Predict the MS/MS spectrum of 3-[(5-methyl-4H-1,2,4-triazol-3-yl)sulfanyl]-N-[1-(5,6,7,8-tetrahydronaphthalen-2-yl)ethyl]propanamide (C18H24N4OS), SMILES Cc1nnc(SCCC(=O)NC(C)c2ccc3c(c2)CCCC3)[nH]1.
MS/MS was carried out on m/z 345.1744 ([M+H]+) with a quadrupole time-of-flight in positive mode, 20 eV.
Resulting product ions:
<mz_array>116.0284 159.1179 170.0394 187.0655 230.1547 345.1753</mz_array>
<intensity_array>0.08 1.00 0.05 0.20 0.05 0.10</intensity_array>
Collision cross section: 178.9
